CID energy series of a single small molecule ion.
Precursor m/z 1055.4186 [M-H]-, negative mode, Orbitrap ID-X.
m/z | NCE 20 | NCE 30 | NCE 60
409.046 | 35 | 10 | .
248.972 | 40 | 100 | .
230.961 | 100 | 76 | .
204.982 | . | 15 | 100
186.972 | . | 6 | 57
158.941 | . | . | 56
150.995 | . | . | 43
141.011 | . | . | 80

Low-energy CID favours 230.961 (C9H5Cl2O3-), whereas high-energy CID favours 204.982 (C8H7Cl2O2-).
1. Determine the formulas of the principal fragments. 409.046 C16H19Cl2O8-, 248.972 C9H7Cl2O4-, 230.961 C9H5Cl2O3-, 204.982 C8H7Cl2O2-, 186.972 C8H5Cl2O-
2. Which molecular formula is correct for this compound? C52H74Cl2O18
3. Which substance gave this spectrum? Fidaxomicin
4. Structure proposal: CCc1c(Cl)c(O)c(Cl)c(O)c1C(=O)OC1C(C)OC(OCC2=CC=CCC(O)C(C)=CC(CC)C(OC3OC(C)(C)C(OC(=O)C(C)C)C(O)C3O)C(C)=CC(C)=CCC(C(C)O)OC2=O)C(OC)C1O
5. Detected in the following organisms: Dactylosporangium aurantiacum, Actinoplanes deccanensis
